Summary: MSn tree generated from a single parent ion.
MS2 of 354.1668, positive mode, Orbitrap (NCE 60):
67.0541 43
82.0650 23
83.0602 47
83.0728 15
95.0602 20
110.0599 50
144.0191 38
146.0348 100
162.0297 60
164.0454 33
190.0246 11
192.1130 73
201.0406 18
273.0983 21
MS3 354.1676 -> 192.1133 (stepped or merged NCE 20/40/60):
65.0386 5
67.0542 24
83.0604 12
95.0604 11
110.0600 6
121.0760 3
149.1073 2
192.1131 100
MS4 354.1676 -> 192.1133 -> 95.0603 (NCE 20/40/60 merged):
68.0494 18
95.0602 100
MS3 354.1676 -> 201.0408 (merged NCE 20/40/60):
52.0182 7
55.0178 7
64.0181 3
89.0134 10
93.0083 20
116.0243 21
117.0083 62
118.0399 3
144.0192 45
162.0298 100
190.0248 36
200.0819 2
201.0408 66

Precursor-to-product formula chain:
C17H20N7O2+ -(C7H6N4O)-> C10H14N3O+ -(C5H7NO)-> C5H7N2+
C17H20N7O2+ -(C8H15N3)-> C9H5N4O2+
Question: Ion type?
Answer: [M+H]+
Question: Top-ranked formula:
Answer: C17H19N7O2
Question: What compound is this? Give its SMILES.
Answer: Cc1cnn(C2CCCN(C(=O)c3ccnc4c(C(N)=O)cnn34)C2)c1
